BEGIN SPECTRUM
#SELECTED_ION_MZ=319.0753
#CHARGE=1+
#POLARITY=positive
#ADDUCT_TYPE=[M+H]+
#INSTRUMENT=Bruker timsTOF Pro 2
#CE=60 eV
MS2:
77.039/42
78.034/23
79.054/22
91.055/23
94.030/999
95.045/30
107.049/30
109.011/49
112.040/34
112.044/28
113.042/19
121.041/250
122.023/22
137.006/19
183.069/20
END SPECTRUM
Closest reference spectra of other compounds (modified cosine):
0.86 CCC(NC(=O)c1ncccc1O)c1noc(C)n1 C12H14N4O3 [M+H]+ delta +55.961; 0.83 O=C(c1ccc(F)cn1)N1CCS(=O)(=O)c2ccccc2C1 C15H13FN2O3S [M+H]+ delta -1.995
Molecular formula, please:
C15H14N2O4S
Major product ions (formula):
121.041 C6H5N2O+, 109.011 C6H5S+, 94.030 C5H4NO+
Give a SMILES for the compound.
O=C(c1ncccc1O)N1CCS(=O)(=O)c2ccccc2C1
